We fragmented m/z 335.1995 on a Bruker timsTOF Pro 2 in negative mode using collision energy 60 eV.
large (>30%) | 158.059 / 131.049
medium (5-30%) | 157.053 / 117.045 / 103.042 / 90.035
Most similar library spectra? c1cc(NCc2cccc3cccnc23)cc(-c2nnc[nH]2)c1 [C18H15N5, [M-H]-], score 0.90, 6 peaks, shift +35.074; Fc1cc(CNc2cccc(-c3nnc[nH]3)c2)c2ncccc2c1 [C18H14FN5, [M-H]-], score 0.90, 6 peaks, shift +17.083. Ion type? [M-H]-. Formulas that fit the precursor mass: C16H33FN2S2 (-0.4 ppm), C16H33O5P (+0.6 ppm), C19H24N6 (+1.6 ppm), C20H29FO3 (-9.8 ppm); 26 CHNOPSFCl formulas within 10 ppm. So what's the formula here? C19H24N6. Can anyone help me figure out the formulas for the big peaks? 158.059 C8H6N4-, 157.053 C8H5N4-, 90.035 C6H4N-. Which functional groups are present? aniline nitrogen; benzene ring; pyrazole. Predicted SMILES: Cn1cc(CNc2cccc(-c3nnc[nH]3)c2)c(C2CCCCC2)n1.
